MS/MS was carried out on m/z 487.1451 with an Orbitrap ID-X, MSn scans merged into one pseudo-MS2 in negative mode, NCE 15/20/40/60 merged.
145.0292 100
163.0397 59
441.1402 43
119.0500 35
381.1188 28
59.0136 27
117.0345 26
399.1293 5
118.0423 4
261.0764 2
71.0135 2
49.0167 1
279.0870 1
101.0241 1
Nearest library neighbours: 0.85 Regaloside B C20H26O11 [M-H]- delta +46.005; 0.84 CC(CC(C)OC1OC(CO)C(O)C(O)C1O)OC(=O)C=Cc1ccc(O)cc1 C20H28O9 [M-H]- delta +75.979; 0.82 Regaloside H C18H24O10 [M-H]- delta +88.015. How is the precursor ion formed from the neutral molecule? [M+HCOO]-. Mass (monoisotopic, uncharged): 442.1475. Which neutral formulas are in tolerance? C20H26O11 (-1.4 ppm), C22H29ClFO4P (-1.6 ppm), C16H23ClN8O5 (-2.5 ppm), C15H29F3O9S (-3.5 ppm), C16H29Cl2FN6OS (-3.5 ppm); 125 CHNOPSFCl formulas within 5 ppm. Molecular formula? C20H26O11. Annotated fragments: 441.1402 C20H25O11-, 381.1188 C18H21O9-, 163.0397 C9H7O3-, 145.0292 C9H5O2-, 119.0500 C8H7O-. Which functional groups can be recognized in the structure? ester, phenol, alcohol, glycoside, benzene ring. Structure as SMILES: CC(=O)OCC(COC1OC(CO)C(O)C(O)C1O)OC(=O)C=Cc1ccc(O)cc1. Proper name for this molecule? Regaloside I.
